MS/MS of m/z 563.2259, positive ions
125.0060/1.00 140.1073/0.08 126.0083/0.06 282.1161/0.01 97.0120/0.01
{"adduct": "[2M+H]+", "formula": "C14H19NO3S", "fragments": "140.1073 C8H14NO+; 125.0060 C6H5OS+", "rdbe": "6", "smiles": "Cc1cscc1C(=O)N1CCCCC1CCC(=O)O", "name": "3-[1-(4-methylthiophene-3-carbonyl)piperidin-2-yl]propanoic acid", "instrument": "Bruker timsTOF Pro 2", "collision_energy": "60 eV", "ccs": "211.2"}
